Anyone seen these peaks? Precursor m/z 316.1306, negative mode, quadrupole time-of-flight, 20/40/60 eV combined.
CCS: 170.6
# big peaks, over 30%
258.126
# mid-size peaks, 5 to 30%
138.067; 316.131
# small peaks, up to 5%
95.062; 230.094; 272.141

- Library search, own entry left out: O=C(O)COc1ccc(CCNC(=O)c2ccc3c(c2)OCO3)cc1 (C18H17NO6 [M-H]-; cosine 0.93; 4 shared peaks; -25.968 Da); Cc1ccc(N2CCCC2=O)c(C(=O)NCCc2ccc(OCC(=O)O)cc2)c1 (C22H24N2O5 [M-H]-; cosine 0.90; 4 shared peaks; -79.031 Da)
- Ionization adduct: [M-H]-
- Assigned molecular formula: C16H19N3O4
- Which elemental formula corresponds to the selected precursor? C16H18N3O4-
- Major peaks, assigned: 272.141 C15H18N3O2-, 258.126 C14H16N3O2-, 138.067 C6H8N3O-
- What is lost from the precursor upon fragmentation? CO2 (carbon dioxide) to 272.141
- 2D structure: CCn1cc(C(=O)NCCc2ccc(OCC(=O)O)cc2)cn1
